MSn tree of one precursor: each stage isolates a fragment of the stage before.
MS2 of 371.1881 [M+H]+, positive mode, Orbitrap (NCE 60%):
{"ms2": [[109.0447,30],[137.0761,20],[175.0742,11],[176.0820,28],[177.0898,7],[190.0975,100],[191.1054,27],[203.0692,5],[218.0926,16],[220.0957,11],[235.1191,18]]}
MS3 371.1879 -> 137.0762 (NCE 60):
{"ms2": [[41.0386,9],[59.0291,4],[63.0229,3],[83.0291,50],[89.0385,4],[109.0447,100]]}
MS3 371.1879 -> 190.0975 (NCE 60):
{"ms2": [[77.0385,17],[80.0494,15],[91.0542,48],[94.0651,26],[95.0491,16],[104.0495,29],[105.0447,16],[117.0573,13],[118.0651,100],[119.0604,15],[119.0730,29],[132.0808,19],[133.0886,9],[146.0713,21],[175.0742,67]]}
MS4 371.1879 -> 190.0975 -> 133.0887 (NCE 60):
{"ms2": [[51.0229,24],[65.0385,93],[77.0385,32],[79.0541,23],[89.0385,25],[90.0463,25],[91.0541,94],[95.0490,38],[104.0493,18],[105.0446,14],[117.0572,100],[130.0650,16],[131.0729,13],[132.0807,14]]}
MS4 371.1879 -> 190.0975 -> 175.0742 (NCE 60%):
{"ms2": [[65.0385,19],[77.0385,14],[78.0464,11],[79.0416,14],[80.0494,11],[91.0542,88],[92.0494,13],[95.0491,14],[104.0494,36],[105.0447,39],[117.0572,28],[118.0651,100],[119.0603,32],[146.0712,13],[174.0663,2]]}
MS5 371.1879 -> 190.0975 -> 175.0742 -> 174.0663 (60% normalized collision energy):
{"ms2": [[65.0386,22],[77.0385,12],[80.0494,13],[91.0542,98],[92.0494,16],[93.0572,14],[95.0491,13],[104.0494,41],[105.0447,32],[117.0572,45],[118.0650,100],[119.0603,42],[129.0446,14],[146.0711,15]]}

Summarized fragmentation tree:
C20H24FN4O2+ -(C11H14N4O2)-> C9H10F+
C20H24FN4O2+ -(C10H12FNO)-> C10H12N3O+ -(CHN2O)-> C9H11N+
C20H24FN4O2+ -(C10H12FNO)-> C10H12N3O+ -(CH3)-> C9H9N3O+ -(H)-> C9H8N3O+
Formula	C20H23FN4O2
Smiles	Cc1nc2c(c(C)c1CC(=O)NC(C)(C)c1ccc(F)cc1)c(=O)[nH]n2C
